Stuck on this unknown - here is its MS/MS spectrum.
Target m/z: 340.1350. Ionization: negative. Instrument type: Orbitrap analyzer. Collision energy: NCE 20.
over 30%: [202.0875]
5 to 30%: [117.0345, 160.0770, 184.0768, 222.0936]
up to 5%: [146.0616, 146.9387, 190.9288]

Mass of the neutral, [M-H]- basis: 340.1350 + 1.0073 = 341.1423 Da
Against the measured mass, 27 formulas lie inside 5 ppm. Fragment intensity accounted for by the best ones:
C20H20FNO3 -1.3 ppm, 96%
C13H17F2N7O2 +3.2 ppm, 96%
C15H23N3O4S +4.0 ppm, 96%
C18H20ClN5 +4.6 ppm, 96%
The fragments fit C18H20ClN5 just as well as C20H20FNO3, but the true formula is C20H20FNO3 (-1.3 ppm, RDBE 11).
Fragment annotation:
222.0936 C12H13FNO2-, loss of C8H6O
202.0875 C12H12NO2-, loss of C8H7FO
184.0768 C12H10NO-, loss of C8H9FO2
160.0770 C10H10NO-, loss of C10H9FO2
117.0345 C8H5O-, loss of C12H14FNO2
Portions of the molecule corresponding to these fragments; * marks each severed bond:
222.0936 *C(C)(O)CNC(=O)CCc1ccccc1F
202.0875 *C(=O)NCC(*)(C)c1cc2ccccc2o1
160.0770 *CNC(=O)CCc1ccccc1*
117.0345 *c1cc2ccccc2o1
All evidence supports C20H20FNO3 with the connectivity CC(O)(CNC(=O)CCc1ccccc1F)c1cc2ccccc2o1.
